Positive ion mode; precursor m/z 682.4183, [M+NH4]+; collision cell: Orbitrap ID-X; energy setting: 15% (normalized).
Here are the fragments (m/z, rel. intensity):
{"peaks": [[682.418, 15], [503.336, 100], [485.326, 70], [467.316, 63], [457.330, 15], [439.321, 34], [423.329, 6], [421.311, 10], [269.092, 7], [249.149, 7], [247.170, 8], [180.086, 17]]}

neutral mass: 664.3823
precursor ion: C36H60NO11+
fragments: 503.336 C30H47O6+, 485.326 C30H45O5+, 467.316 C30H43O4+, 439.321 C29H43O3+, 421.311 C29H41O2+
formula: C36H56O11
rdbe: 9
class: Prenol lipids / Triterpenoids
np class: Terpenoids; Triterpenoids; Oleanane triterpenoids
groups: carboxylic acid, ester, alcohol, glycoside
smiles: CC1(C)CCC2(C(=O)OC3OC(CO)C(O)C(O)C3O)CCC3(C)C(=CCC4C5(C)CCC(O)C(C)(C(=O)O)C5CCC43C)C2C1O
name: Ilexhainanoside D
reported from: Ilex hainanensis
